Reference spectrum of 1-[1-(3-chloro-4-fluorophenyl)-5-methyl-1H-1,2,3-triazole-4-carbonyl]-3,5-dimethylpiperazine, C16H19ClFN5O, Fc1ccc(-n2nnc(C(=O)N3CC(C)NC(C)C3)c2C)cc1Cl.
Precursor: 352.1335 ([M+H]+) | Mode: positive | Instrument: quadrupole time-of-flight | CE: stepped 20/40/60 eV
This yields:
212.028[100]
352.134[48] = C16H20ClFN5O+
210.013[39]
182.018[26]
170.018[24]
224.065[23]
113.108[17] = C6H13N2+
148.057[15]
128.991[13] = C6H3ClF+
179.119[13]
149.064[11]
177.060[10]
141.103[10] = C7H13N2O+
115.124[6] = C6H15N2+
